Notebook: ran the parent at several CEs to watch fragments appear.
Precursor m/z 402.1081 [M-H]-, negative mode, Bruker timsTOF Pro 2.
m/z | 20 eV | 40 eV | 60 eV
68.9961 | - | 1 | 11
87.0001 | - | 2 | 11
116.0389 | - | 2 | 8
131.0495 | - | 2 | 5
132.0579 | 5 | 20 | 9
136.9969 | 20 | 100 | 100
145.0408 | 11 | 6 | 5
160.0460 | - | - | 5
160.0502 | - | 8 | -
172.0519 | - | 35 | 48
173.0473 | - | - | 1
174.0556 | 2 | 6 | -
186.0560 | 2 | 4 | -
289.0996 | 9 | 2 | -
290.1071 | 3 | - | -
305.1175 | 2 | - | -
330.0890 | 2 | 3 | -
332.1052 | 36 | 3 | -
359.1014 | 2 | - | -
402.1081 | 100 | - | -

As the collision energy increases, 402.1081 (C20H15F3N3O3-) gives way to 136.9969 (C3F3N2O-) as the dominant ion.
- Which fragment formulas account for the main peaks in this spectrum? 332.1052 C19H14N3O3-, 172.0519 C9H6N3O-, 145.0408 C8H5N2O-, 136.9969 C3F3N2O-, 68.9961 CF3-
- Proposed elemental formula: C20H16F3N3O3
- Structure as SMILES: O=C(c1cccc(-c2noc(C(F)(F)F)n2)c1)N1CCCC1c1ccc(O)cc1
